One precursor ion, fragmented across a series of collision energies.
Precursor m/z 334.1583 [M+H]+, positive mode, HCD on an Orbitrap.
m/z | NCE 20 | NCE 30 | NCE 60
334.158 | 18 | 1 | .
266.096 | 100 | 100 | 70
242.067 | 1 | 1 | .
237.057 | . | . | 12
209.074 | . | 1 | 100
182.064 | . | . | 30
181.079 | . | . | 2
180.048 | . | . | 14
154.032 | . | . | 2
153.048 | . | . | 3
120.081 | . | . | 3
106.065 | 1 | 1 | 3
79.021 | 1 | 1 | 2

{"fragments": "266.096 C12H16N3O2S+, 237.057 C10H11N3O2S+", "formula": "C17H23N3O2S", "smiles": "c1(CCC)cnc2c(c1SC1CCCC1)c(=O)n(C)c(=O)n2C"}
